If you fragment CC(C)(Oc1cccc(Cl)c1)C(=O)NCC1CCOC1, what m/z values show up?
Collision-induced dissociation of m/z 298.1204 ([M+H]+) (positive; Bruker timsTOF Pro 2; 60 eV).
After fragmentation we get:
strong (>30%): 70.0418 111.0001 102.0916 72.0811 141.0108 116.0499
medium (5-30%): 69.0339 67.0546 85.0651 143.0606 129.0112 75.0230 70.0653 156.1020 86.0605 94.0410 100.0764 93.0344
